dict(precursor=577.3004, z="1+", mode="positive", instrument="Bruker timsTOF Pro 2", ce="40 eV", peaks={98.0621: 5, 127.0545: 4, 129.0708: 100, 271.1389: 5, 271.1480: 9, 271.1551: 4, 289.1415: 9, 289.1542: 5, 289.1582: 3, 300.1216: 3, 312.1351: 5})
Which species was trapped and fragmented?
[2M+H]+
Elemental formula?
C16H20N2O3
Assign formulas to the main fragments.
289.1542 C16H21N2O3+; 129.0708 C10H9+; 127.0545 C10H7+
Annotated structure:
CN1C(=O)CCC1C(=O)NCC1(O)Cc2ccccc2C1
